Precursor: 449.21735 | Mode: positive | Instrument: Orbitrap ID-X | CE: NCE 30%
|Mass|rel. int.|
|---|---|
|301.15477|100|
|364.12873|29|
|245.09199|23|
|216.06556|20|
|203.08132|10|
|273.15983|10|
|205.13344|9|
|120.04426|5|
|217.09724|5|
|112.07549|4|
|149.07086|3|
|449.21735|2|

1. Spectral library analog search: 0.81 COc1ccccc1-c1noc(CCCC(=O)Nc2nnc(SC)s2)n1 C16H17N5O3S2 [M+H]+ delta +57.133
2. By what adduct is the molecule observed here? [M+H]+
3. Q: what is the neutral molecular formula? C25H28N4O4
4. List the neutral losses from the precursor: C5H11N (piperidine) to 364.12873
5. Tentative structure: COc1ccccc1-c1noc(CCCC(=O)Nc2ccc(C(=O)N3CCCCC3)cc2)n1
